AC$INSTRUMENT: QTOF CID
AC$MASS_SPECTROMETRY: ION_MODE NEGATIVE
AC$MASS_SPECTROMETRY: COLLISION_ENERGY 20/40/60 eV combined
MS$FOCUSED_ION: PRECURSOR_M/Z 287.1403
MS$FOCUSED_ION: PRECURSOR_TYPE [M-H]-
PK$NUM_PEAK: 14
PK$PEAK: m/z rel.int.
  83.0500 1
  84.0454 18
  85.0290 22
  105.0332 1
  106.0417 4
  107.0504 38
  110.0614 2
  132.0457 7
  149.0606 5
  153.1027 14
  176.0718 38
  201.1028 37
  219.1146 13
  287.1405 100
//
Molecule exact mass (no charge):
288.1474
Which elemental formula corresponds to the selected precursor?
C16H19N2O3-
Major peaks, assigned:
201.1028 C12H13N2O-; 176.0718 C10H10NO2-; 153.1027 C8H13N2O-; 107.0504 C7H7O-; 84.0454 C4H6NO-
What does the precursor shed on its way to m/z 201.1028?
C4H6O2
Formula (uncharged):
C16H20N2O3
What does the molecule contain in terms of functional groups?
amide, phenol, benzene ring, piperazine
What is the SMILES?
Cc1ccc(O)c(C(=O)N2CCN(C(=O)C3CC3)CC2)c1
